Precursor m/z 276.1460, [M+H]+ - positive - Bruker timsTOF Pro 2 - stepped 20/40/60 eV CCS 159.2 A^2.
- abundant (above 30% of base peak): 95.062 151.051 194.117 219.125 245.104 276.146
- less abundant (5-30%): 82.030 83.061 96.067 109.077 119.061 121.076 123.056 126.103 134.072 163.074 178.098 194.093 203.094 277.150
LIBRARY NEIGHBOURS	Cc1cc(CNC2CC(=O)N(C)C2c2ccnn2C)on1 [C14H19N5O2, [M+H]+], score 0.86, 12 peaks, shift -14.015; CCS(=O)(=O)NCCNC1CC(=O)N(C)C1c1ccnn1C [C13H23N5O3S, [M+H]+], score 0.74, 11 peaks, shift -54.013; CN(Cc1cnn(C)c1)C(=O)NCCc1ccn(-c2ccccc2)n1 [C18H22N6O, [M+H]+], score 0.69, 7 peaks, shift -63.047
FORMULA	C13H17N5O2
NEUTRAL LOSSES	CH5N (methylamine) to 245.104
SMILES	CN1C(=O)CC(NCc2ccno2)C1c1ccnn1C
